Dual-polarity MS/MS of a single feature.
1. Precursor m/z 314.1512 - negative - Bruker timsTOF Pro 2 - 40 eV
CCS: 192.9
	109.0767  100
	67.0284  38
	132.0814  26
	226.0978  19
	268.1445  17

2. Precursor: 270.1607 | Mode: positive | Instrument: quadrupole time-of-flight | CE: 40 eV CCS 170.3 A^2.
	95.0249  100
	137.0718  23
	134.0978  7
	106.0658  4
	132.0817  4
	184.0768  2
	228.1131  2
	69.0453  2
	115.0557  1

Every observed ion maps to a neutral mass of 269.1530 from 314.1512 as [M+HCOO]-, 269.1534 from 270.1607 as [M+H]+.
Formula: C16H19N3O
Fragments: from the [M+HCOO]- precursor, 268.1445 C16H18N3O-, 226.0978 C13H12N3O-, 132.0814 C9H10N-, 109.0767 C6H9N2-, 67.0284 C3H3N2-
Name: N-(2,3-dihydro-1H-inden-5-yl)-1-(propan-2-yl)-1H-pyrazole-4-carboxamide
Smiles: CC(C)n1cc(C(=O)Nc2ccc3c(c2)CCC3)cn1
